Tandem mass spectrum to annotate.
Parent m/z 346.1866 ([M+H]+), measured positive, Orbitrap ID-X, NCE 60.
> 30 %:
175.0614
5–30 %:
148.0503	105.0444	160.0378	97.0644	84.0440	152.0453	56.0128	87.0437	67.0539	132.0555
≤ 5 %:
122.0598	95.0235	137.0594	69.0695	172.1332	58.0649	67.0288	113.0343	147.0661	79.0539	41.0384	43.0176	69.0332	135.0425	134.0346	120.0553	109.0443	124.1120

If [M+H]+ is correct, the neutral compound is 346.1866 - 1.0073 = 345.1793 Da.
Formula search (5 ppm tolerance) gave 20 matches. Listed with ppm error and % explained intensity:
C12H24ClN9O +0.3 ppm, 34%
C11H24N9O2P +0.8 ppm, 62%
C17H23N5O3 -2.2 ppm, 99%
C9H25ClFN9O2 -3.1 ppm, 47%
C15H22F3N5O +4.9 ppm, 46%
C17H23N5O3 explains the most fragment signal, so it is taken as the formula (-2.2 ppm, 9 rings plus double bonds).
Identify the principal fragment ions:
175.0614 C8H7N4O+, loss of C9H17NO2
160.0378 C7H4N4O+, loss of C10H20NO2
97.0644 C6H9O+, loss of C11H15N5O2
84.0440 C4H6NO+, loss of C13H18N4O2
56.0128 C2H2NO+, loss of C15H22N4O2
Which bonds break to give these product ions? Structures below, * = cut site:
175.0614 *C(=O)Nc1ccnc2cc(C)nn12
160.0378 *C(=O)Nc1ccnc2cc(*)nn12
97.0644 *CC1(*)CCOCC1
Structure: Cc1cc2nccc(NC(=O)N3CC(C)OC4(CCOCC4)C3)n2n1 (C17H23N5O3).
